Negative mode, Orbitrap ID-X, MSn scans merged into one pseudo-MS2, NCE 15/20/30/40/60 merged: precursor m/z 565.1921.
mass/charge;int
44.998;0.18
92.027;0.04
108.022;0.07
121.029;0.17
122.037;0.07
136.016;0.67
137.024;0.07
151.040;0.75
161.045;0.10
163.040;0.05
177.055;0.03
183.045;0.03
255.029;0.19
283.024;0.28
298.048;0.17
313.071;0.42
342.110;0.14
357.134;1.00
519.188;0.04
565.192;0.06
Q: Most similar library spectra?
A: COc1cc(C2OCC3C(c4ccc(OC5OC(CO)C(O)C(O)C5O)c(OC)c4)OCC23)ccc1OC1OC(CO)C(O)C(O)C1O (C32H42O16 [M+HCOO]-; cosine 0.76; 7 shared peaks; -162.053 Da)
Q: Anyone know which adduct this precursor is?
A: [M+HCOO]-
Q: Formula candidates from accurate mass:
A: C16H29F4N8O5P (+0.8 ppm), C26H32O11 (-1.1 ppm), C17H34F2N6O6S2 (-2.0 ppm), C24H28F3N6O2P (-4.7 ppm); 208 CHNOPSFCl formulas within 5 ppm
Q: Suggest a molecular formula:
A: C26H32O11
Q: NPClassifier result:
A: Shikimates and Phenylpropanoids; Lignans
Q: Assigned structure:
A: COc1cc(C2OCC3C(c4ccc(OC5OC(CO)C(O)C(O)C5O)c(OC)c4)OCC23)ccc1O
Q: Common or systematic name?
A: Epipinoresinol-4'-O-|A-D-glucoside
Q: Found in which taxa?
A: Cistanche tubulosa, Cistanche phelypaea, Balanophora japonica, Valeriana officinalis, among others
